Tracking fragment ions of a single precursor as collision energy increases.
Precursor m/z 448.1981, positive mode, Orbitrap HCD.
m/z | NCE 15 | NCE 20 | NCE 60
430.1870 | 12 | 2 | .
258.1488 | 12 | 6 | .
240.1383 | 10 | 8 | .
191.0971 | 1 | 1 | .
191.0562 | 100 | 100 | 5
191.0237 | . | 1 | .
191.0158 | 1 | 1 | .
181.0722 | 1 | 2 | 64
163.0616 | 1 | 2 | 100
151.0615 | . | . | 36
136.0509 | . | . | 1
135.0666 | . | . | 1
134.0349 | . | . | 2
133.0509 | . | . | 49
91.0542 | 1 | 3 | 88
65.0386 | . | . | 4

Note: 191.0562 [C8H7N4O2+] is the top peak at low CE, replaced by 163.0616 [C7H7N4O+] once the energy is high.
ADDUCT	[M+H]+
FRAGMENTS	430.1870 C24H24N5O3+, 258.1488 C16H20NO2+, 240.1383 C16H18NO+, 191.0562 C8H7N4O2+, 163.0616 C7H7N4O+, 151.0615 C6H7N4O+, 133.0509 C6H5N4+, 91.0542 C7H7+
FORMULA	C24H25N5O4
SMILES	COc1cccc(C(O)CN(Cc2ccccc2)C(=O)Cn2cnc3c(cnn3C)c2=O)c1
